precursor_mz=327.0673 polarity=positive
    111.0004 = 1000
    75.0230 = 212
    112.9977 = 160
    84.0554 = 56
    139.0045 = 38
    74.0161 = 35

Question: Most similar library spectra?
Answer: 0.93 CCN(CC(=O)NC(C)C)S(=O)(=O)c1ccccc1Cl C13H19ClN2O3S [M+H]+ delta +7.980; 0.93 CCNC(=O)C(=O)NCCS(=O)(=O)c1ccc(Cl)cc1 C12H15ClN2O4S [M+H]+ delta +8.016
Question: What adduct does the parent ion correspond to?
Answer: [M+H]+
Question: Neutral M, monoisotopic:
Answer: 326.0604
Question: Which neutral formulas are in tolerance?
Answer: C13H15ClN4O2S (-1.2 ppm), C10H15FN2O7S (+5.0 ppm), C13H14N2O6S (+8.5 ppm); 96 CHNOPSFCl formulas within 10 ppm
Question: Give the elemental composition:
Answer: C13H15ClN4O2S
Question: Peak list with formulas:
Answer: 84.0554 C3H6N3+; 75.0230 C6H3+; 74.0161 C6H2+
Question: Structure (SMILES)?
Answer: O=S(=O)(c1ccc(Cl)cc1)N1CCCC1c1nncn1C
Question: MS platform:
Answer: Bruker timsTOF Pro 2
Question: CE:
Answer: 60 eV
Question: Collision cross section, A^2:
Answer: 171.2
